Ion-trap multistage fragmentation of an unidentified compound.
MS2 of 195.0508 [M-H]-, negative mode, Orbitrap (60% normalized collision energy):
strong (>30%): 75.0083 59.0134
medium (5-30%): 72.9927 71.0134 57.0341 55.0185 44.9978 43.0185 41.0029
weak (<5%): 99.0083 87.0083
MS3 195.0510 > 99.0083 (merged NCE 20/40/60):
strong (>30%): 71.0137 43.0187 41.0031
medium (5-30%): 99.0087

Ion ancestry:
C6H11O7- -(C2H8O4)-> C4H3O3-
Q: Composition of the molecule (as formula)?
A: C6H12O7
Q: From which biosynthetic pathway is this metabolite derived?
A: Carbohydrates / Saccharides / Monosaccharides
Q: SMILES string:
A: C(=O)(O)C(O)C(O)C(O)C(O)CO
Q: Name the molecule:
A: gluconic acid
Q: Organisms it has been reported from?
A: Escherichia coli, Arabidopsis thaliana, Vicia faba, among others
